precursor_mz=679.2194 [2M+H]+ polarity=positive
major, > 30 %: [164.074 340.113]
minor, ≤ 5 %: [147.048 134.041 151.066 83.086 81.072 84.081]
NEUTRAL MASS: 339.1053
FORMULA: C15H18FN3O3S
FRAGMENTS: 151.066 C8H8FN2+; 83.086 C6H11+
SMILES: CC1CCC(NC(=O)NCc2ccc(C#N)c(F)c2)CS1(=O)=O
INSTRUMENT: Bruker timsTOF Pro 2
COLLISION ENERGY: stepped 20/40/60 eV
CCS: 241.1
